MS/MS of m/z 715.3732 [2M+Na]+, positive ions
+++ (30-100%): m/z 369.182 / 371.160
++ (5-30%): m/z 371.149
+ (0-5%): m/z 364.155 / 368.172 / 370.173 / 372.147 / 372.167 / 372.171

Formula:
C16H30N2O4S
Give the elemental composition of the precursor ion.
C32H60N4NaO8S2+
Instrument:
Bruker timsTOF Pro 2
Which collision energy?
40 eV
Collision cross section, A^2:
267.5
